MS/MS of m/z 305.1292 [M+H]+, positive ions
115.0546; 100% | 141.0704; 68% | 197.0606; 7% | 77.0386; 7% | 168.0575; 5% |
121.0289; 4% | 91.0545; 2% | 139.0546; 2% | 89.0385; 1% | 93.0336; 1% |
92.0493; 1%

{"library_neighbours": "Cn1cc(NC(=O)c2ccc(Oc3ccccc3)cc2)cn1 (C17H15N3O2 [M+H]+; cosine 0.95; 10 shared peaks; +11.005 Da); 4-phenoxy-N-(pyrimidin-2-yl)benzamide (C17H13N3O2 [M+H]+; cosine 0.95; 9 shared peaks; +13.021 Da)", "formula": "C19H16N2O2", "smiles": "O=C(NCc1ccccn1)c1ccc(Oc2ccccc2)cc1", "name": "4-PHENOXY-N-(PYRIDIN-2-YLMETHYL)BENZAMIDE", "instrument": "Bruker timsTOF Pro 2", "collision_energy": "60 eV", "ccs": "178.4"}
